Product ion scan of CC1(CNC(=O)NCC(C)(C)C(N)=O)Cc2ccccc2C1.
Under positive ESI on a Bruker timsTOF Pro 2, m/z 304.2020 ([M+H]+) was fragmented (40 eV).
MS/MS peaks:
strong (>30%): 72.0814 100.0762 145.1019 192.1135
medium (5-30%): 69.0453 81.0701 98.0607 116.1078 117.0705 117.1032 143.0847 149.1080
Ion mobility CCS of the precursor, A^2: 171.9
